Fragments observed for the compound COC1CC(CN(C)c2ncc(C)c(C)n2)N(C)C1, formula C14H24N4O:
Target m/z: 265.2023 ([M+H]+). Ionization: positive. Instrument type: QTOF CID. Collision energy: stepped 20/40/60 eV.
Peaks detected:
strong (>30%): 128.107 [C7H14NO+] 265.203 [C14H25N4O+]
medium (5-30%): 81.058 [C5H7N+] 94.065 [C6H8N+] 96.081 [C6H10N+]
weak (<5%): 68.050 [C4H6N+] 79.055 [C6H7+] 80.050 [C5H6N+] 82.065 [C5H8N+] 84.081 [C5H10N+] 85.065 [C5H9O+] 100.076 [C5H10NO+] 202.134 [C12H16N3+]
Ion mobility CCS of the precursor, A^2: 158.3
